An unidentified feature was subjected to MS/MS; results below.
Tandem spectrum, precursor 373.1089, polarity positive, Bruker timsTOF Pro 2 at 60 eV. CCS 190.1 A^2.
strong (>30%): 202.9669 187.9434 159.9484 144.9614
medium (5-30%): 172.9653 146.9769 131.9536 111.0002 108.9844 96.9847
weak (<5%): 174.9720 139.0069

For [M+H]+ the neutral molecule weighs 373.1089 - 1.0073 = 372.1016.
Got 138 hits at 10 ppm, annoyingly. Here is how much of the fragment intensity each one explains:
C13H23ClFN2O5P -0.2 ppm, 58%
C10H22Cl2N8OS +0.5 ppm, 54%
C9H22ClN8O2PS +1.0 ppm, 86%
C17H22Cl2N2O3 +2.4 ppm, 100%
Taking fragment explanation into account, C17H22Cl2N2O3 ranks highest (+2.4 ppm; RDBE 7).
Taking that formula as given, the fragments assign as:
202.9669 C8H5Cl2O2+, loss of C9H18N2O
187.9434 C7H2Cl2O2+, loss of C10H21N2O
159.9484 C6H2Cl2O+, loss of C11H21N2O2
144.9614 C6H3Cl2+, loss of C11H20N2O3
131.9536 C5H2Cl2+, loss of C12H21N2O3
111.0002 C6H4Cl+, loss of C11H19ClN2O3
108.9844 C6H2Cl+, loss of C11H21ClN2O3
Matched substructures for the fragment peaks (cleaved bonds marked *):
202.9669 *C(=O)c1cc(Cl)c(Cl)cc1OC
187.9434 *Oc1cc(Cl)c(Cl)cc1C(*)=O
159.9484 *Oc1cc(Cl)c(Cl)cc1*
144.9614 *c1cc(Cl)c(Cl)cc1*
Our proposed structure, COc1cc(Cl)c(Cl)cc1C(=O)N1CCN(C2CCOCC2)CC1, matches the formula C17H22Cl2N2O3.
